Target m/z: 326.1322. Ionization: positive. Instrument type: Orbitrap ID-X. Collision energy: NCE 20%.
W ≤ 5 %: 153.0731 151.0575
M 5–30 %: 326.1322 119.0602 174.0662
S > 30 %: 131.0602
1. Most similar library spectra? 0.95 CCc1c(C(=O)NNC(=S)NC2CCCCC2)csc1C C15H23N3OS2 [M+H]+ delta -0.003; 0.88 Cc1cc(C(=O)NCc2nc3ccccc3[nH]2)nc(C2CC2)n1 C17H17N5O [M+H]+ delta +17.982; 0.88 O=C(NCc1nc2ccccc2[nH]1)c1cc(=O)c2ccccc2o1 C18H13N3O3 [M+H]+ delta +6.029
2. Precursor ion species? [M+H]+
3. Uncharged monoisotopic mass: 325.1249
4. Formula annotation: C18H19N3OS
5. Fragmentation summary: 174.0662 C9H8N3O+, 131.0602 C8H7N2+, 119.0602 C7H7N2+
6. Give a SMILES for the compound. O=C(NCc1cnn2ccccc12)C1(c2cccs2)CCCC1
